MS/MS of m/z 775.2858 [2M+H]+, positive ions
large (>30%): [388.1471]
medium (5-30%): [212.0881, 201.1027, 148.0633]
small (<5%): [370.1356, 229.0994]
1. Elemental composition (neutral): C20H19F2N3O3
2. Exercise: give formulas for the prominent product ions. 388.1471 C20H20F2N3O3+, 212.0881 C11H12F2NO+, 201.1027 C12H13N2O+
3. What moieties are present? lactam; aniline nitrogen; benzene ring
4. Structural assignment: O=C1Cc2cc(NC3CCCN(c4ccc(OC(F)F)cc4)C3=O)ccc2N1
5. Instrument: Bruker timsTOF Pro 2
6. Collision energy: stepped 20/40/60 eV
7. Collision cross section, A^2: 269.8
